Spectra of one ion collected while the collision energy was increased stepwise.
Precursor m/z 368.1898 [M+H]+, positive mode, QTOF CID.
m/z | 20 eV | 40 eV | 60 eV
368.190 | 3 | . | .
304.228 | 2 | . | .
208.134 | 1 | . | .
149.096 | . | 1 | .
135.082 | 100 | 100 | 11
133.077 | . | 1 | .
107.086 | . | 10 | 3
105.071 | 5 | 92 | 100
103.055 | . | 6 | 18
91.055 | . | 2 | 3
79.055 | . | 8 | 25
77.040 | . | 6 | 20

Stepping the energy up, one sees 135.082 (C9H11O+) lose its lead to 105.071 (C8H9+).
Main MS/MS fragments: 135.082 C9H11O+, 107.086 C8H11+, 105.071 C8H9+, 103.055 C8H7+, 79.055 C6H7+, 77.040 C6H5+. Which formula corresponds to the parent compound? C19H29NO4S. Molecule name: 2-[(2-methoxy-5-methylphenyl)methanesulfonyl]-N-methyl-N-(2-methylcyclohexyl)acetamide. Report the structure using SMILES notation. COc1ccc(C)cc1CS(=O)(=O)CC(=O)N(C)C1CCCCC1C.
